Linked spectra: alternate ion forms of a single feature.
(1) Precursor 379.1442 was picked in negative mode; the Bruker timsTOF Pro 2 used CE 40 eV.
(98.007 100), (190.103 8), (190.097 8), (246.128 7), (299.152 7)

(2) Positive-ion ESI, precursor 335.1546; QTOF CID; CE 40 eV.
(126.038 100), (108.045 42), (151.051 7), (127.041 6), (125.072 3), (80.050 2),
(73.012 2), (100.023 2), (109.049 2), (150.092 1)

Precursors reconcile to 334.1460 from 379.1442 as [M+HCOO]-; 334.1473 from 335.1546 as [M+H]+.
What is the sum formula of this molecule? C16H22N4O2S. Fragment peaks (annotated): from the [M+HCOO]- precursor, 190.097 C10H12N3O-, 98.007 C4H4NS-. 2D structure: CCCOc1ccc(CNC(=O)NC(C)c2nc(C)cs2)cn1.
